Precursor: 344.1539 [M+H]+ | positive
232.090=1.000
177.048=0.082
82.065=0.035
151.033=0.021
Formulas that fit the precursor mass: C17H21N5OS (-0.2 ppm), C9H23ClFN9S (-1.0 ppm), C12H21F4N5S (+3.6 ppm); 25 CHNOPSFCl formulas within 5 ppm
Composition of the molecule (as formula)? C17H21N5OS
What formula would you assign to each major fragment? 232.090 C12H14N3S+, 177.048 C9H9N2S+, 82.065 C5H8N+
Structural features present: tertiary amine; benzene ring; piperazine
Identify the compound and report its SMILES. CC(C)c1noc(CN2CCN(c3nsc4ccccc34)CC2)n1
Chemical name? 3-(4-{[3-(propan-2-yl)-1,2,4-oxadiazol-5-yl]methyl}piperazin-1-yl)-1,2-benzothiazole
Instrument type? Orbitrap ID-X
Collision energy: NCE 30%
